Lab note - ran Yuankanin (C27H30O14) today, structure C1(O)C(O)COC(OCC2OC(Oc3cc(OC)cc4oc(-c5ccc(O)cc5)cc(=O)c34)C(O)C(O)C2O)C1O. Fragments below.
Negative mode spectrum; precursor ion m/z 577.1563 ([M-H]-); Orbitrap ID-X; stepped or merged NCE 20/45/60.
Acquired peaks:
165.018 <3>; 240.042 <4>; 268.037 <37>; 283.061 <100>; 577.158 <5>
